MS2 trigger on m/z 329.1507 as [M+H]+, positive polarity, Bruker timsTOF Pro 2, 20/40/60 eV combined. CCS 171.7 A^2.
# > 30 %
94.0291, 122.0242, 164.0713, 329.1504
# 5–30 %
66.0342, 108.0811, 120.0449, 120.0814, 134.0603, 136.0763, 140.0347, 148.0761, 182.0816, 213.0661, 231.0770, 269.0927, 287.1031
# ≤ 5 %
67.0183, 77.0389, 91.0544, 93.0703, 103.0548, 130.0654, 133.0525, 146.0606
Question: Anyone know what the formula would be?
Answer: C18H20N2O4
Question: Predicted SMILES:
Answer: CC(C)n1ccc(C(=O)Nc2ccccc2OC2COC2)cc1=O
